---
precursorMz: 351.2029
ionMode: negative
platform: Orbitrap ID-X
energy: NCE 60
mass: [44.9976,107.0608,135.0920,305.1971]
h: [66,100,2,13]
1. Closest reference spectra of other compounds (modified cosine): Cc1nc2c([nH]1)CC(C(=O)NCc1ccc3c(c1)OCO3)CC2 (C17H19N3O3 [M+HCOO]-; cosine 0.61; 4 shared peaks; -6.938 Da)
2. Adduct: [M+HCOO]-
3. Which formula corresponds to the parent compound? C16H26N4O2
4. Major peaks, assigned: 305.1971 C16H25N4O2-, 107.0608 C6H7N2-
5. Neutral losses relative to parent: CH2O2 (formic acid from the adduct) to 305.1971
6. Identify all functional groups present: amide; tertiary amine; morpholine; imidazole
7. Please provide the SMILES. Cc1nc2c([nH]1)CC(C(=O)NCCCN1CCOCC1)CC2
